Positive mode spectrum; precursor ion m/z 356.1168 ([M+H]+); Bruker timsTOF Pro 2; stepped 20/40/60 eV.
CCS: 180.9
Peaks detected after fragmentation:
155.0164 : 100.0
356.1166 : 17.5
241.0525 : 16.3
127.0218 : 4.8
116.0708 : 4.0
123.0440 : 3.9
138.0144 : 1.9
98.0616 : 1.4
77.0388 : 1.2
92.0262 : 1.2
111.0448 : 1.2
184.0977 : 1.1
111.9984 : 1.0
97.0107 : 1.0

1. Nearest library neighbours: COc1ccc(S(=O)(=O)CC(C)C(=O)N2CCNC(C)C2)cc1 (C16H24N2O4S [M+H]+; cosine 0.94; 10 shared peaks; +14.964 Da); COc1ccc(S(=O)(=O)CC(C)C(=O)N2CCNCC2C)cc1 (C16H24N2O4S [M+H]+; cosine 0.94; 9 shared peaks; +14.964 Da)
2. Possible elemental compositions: C16H21NO6S (+1.6 ppm), C10H20ClFN7O2P (+1.9 ppm), C11H22ClF4N3OS (-3.7 ppm), C9H15F6N5O3 (+4.5 ppm); 84 CHNOPSFCl formulas within 10 ppm
3. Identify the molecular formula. C16H21NO6S
4. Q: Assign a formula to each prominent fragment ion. 241.0525 C11H13O4S+; 155.0164 C7H7O2S+; 127.0218 C6H7OS+
5. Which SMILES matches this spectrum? COc1ccc(S(=O)(=O)CC(C)C(=O)N2CCC(C(=O)O)C2)cc1
